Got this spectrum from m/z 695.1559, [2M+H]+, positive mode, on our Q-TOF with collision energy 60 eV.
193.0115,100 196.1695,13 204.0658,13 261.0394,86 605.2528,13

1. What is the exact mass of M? 347.0740
2. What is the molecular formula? C16H14FN3O3S
3. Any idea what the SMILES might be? O=C(c1sc2cccc(F)c2c1C)N1CCOCC1c1ncon1
4. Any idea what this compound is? 4-(4-fluoro-3-methyl-1-benzothiophene-2-carbonyl)-3-(1,2,4-oxadiazol-3-yl)morpholine
